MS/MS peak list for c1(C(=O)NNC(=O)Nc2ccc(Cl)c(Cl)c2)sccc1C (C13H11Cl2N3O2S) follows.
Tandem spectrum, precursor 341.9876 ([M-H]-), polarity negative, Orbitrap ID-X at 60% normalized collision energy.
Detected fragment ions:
41.9980=137
57.0088=649
70.9955=35
97.0111=999
155.0277=638
